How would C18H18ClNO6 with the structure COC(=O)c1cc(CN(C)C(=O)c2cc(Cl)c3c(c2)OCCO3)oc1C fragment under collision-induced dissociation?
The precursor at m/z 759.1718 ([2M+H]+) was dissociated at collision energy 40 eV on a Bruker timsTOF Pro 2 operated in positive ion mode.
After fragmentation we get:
major, above 30% of base peak: 153.055 197.000 228.043. moderate, 5-30%: 183.021 380.090 240.043. minor, below 5%: 121.029.
Ion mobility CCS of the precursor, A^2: 262.7
